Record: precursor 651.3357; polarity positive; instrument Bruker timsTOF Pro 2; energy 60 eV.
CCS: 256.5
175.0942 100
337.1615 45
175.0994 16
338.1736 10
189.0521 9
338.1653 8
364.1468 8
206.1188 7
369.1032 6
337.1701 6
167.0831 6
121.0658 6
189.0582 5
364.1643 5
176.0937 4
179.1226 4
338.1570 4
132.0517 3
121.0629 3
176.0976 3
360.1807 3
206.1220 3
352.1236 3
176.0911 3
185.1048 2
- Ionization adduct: [2M+Na]+
- Identify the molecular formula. C17H22N4O2
- Annotate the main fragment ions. 206.1188 C12H16NO2+, 121.0658 C8H9O+
- Compound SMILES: CC(C)c1ccc(O)c(C(=O)NCCn2cnnc2C2CC2)c1
